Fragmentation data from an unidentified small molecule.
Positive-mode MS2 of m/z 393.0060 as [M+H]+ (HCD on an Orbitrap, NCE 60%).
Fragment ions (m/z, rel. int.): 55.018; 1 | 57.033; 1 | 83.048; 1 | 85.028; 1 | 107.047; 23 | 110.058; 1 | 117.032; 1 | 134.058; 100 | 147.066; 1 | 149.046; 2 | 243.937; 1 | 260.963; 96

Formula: C11H13IN4O4
Smiles: Nc1ncnc2c1c(I)cn2C1OC(CO)C(O)C1O
Name: 5-Iodotubercidin
